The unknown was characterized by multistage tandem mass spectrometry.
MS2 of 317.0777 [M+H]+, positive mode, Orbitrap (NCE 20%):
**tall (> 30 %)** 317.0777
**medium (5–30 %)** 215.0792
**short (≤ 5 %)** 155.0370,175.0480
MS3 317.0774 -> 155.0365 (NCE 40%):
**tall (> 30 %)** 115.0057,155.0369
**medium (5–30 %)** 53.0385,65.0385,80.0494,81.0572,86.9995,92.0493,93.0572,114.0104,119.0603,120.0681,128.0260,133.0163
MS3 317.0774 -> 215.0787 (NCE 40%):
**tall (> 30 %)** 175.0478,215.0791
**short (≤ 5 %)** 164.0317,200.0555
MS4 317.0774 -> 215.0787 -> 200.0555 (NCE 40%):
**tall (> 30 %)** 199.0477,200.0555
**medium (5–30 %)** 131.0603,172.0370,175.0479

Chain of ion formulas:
C13H13ClF3N4+ -(C6H5F3N2)-> C7H8ClN2+
C13H13ClF3N4+ -(C3H3ClN2)-> C10H10F3N2+ -(CH3)-> C9H7F3N2+
FORMULA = C13H12ClF3N4
NAME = 2-{3-[(4-chloro-1H-pyrazol-1-yl)methyl]azetidin-1-yl}-5-(trifluoromethyl)pyridine
SMILES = C(C1CN(c2ccc(C(F)(F)F)cn2)C1)n1cc(Cl)cn1
